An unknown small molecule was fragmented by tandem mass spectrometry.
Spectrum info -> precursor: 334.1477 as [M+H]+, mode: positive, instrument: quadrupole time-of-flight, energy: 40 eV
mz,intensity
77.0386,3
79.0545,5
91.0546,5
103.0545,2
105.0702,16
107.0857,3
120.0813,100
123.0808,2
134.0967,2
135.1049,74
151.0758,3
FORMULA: C18H23NO3S
SMILES: CCc1cccc(C)c1NS(=O)(=O)c1cc(C)c(C)cc1OC
